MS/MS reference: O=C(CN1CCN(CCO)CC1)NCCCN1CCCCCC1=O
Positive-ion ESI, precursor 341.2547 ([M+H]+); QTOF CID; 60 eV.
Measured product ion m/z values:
Mz 143.118 Int 310 (C7H15N2O+)
Mz 128.095 Int 101 (C6H12N2O+)
Mz 112.100 Int 75 (C6H12N2+)
Mz 100.076 Int 999 (C5H10NO+)
Mz 98.096 Int 149 (C6H12N+)
Mz 98.084 Int 735 (C5H10N2+)
Mz 97.076 Int 186 (C5H9N2+)
Mz 70.065 Int 387 (C4H8N+)
Collision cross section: 181.2
